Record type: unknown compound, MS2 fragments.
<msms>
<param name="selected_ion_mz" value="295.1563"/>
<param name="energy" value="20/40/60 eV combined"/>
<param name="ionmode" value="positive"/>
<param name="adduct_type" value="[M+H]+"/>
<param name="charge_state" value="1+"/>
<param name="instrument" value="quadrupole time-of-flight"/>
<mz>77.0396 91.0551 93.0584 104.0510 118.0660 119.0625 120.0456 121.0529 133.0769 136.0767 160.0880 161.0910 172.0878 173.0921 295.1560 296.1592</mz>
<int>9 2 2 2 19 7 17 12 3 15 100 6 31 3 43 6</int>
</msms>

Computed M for [M+H]+: 295.1563 - 1.0073 = 294.1490
Formula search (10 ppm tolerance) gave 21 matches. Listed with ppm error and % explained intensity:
C14H19FN4O2 -0.6 ppm, 93%
C15H23N2O2P -2.3 ppm, 93%
C16H23ClN2O -2.9 ppm, 93%
C17H18N4O +3.3 ppm, 93%
C14H22N4OS -8.2 ppm, 93%
Candidate C17H18N4O preferred (+3.3 ppm, RDBE 11); candidates such as C14H19FN4O2 achieve the same coverage only with more heteroatom kinds.
Here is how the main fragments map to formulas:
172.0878 C10H10N3+, loss of C7H9NO
160.0880 C9H10N3+, loss of C8H9NO
136.0767 C8H10NO+, loss of C9H9N3
120.0456 C7H6NO+, loss of C10H13N3
118.0660 C8H8N+, loss of C9H11N3O
77.0396 C6H5+, loss of C11H14N4O; phenyl
Proposed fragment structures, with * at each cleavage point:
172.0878 *Cc1nnc(-c2ccccc2)n1C
160.0880 *c1nnc(-c2ccccc2)n1C
136.0767 *CNc1ccccc1OC
120.0456 *Nc1ccccc1OC
The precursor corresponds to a C17H18N4O species with structure COc1ccccc1NCc1nnc(-c2ccccc2)n1C.
